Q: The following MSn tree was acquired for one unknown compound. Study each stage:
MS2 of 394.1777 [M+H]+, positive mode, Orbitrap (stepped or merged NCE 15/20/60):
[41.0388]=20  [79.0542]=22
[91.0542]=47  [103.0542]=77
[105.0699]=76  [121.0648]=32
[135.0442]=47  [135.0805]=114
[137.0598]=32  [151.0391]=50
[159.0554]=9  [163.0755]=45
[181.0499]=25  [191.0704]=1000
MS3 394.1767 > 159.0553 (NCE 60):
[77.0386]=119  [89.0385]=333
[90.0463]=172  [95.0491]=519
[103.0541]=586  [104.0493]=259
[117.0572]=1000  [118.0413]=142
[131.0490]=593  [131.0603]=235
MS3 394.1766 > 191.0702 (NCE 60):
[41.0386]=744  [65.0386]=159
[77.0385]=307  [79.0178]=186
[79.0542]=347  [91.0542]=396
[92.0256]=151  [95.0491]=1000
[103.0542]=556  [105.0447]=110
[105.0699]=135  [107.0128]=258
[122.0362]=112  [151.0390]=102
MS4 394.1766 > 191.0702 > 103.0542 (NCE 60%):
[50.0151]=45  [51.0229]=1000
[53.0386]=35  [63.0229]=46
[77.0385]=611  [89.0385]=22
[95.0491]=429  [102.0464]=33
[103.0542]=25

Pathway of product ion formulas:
C22H24N3O4+ -(C13H17NO3)-> C9H7N2O+
C22H24N3O4+ -(C11H13N3O)-> C11H11O3+ -(C3H4O3)-> C8H7+
1. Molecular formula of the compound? C22H23N3O4
2. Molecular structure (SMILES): C=CCOc1cc(OC)ccc1C(=O)NC(C)c1nc(Cc2ccccc2)no1
